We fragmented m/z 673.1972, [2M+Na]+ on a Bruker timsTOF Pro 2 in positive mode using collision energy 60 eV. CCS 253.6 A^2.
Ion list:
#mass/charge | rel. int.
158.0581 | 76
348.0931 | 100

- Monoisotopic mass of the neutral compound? 325.1038
- Formula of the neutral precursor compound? C15H14F3N3O2
- Assign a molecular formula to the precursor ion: C30H28F6N6NaO4+
- Give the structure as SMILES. Cc1cc(C)c(CNC(=O)c2ccc(C(F)(F)F)cn2)c(=O)[nH]1
